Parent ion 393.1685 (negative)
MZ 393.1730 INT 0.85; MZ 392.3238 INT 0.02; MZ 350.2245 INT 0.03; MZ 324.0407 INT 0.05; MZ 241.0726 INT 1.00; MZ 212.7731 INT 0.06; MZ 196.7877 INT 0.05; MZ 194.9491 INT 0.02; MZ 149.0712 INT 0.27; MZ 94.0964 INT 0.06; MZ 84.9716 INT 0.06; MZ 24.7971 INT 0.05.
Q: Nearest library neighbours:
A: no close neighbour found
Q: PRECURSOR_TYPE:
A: [M-H]-
Q: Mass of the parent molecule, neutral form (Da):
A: 394.1753
Q: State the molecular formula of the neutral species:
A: C20H22N6O3
Q: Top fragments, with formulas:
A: 241.0726 C12H9N4O2-; 149.0712 C8H9N2O-
Q: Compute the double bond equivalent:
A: 13
Q: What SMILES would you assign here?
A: CNC(=O)c1ccc(NC(=O)CCc2c(C)nc3c(C(N)=O)cnn3c2C)cc1
Q: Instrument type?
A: Bruker timsTOF Pro 2
Q: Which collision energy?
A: 20 eV
Q: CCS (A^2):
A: 212.4
